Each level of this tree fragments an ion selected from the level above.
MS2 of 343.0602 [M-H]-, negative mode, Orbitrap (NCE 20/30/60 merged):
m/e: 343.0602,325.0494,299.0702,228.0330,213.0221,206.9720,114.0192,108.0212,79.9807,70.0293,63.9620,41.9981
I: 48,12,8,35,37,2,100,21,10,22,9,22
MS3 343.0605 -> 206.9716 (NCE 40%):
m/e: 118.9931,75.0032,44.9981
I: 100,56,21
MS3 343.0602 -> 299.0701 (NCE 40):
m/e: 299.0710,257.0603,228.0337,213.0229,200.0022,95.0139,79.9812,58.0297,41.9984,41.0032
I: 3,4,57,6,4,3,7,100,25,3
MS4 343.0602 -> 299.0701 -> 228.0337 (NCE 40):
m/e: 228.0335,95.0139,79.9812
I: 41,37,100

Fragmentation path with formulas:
C13H15N2O7S- -(CO2)-> C12H15N2O5S- -(C3H5NO)-> C9H10NO4S-
Q: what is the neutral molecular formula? C13H16N2O7S. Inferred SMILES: C(=O)(O)C(CC(N)=O)NS(=O)(=O)c1ccc2c(c1)OCCCO2.
